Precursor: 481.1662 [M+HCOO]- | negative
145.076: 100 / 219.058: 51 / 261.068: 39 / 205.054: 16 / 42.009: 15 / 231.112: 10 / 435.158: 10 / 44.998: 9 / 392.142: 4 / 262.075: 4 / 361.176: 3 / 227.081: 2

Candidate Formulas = C18H29FN2O7S (+0.1 ppm), C22H24N6O2S (-0.3 ppm), C18H26F6O5 (-1.0 ppm), C15H29F4N4O2PS (-1.1 ppm), C15H26F5N4O3P (+4.0 ppm); 105 CHNOPSFCl formulas within 5 ppm
Formula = C22H24N6O2S
Rdbe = 14
Groups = amide, methoxy, thioether, benzene ring, indole
Smiles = CCc1ccccc1-n1nnnc1SCC(=O)NCCc1c[nH]c2cc(OC)ccc12
Instrument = Orbitrap ID-X
Collision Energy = 20% (normalized)
